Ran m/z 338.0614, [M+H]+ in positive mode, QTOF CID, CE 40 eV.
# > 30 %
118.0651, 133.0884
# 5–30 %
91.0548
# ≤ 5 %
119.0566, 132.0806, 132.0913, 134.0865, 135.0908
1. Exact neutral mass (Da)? 337.0539
2. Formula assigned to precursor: C16H17ClNO3S+
3. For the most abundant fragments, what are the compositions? 133.0884 C9H11N+; 118.0651 C8H8N+; 91.0548 C7H7+
4. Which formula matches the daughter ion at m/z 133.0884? C9H11N+
5. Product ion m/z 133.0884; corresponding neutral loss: C7H6ClO3S
6. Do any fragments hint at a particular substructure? 91.0548 = benzyl/tropylium
7. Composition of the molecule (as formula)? C16H16ClNO3S
8. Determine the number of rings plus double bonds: 9
9. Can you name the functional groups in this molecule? methoxy; aniline nitrogen; sulfonamide; benzene ring; aryl chloride
10. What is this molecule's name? 1-(4-chloro-3-methoxybenzenesulfonyl)-2-methyl-2,3-dihydro-1H-indole
11. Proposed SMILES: COc1cc(S(=O)(=O)N2c3ccccc3CC2C)ccc1Cl
